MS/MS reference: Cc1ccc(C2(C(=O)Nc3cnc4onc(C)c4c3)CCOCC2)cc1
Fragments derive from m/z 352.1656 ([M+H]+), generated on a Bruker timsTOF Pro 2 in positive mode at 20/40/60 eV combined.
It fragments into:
-----
91.0548   4.7 <C7H7+>
105.0704   14.1 <C8H9+>
115.0550   5.7 <C9H7+>
117.0706   18.4 <C9H9+>
119.0863   9.8 <C9H11+>
131.0864   6.8 <C10H11+>
145.1018   13.5 <C11H13+>
150.0670   12.3 <C7H8N3O+>
157.1022   4.6 <C12H13+>
175.1126   11.1 <C12H15O+>
176.0462   10.0 <C8H6N3O2+>
352.1661   100.0 <C20H22N3O3+>
-----
Collision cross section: 190.9
